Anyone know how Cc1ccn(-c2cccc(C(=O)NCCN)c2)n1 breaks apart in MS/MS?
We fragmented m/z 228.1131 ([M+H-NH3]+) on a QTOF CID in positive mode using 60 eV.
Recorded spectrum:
116.0495 100
89.0389 99
155.0607 68
90.0341 60
77.0389 48
142.0519 44
130.0652 31
103.0543 24
156.0698 24
115.0419 21
75.0227 17
118.0533 16
128.0627 15
157.0769 14
104.0507 11
117.0454 11
131.0603 11
63.0234 10
128.0498 9
CCS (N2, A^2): 153.9
